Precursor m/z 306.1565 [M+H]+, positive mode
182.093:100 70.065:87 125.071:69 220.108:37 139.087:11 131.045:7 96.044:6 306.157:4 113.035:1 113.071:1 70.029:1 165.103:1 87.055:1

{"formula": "C14H19N5O3", "precursor_ion": "C14H20N5O3+", "smiles": "Cc1cc(C)nc(OC2CCN(C(=O)N3CCNC3=O)C2)n1", "instrument": "Orbitrap ID-X", "collision_energy": "30% (normalized)"}
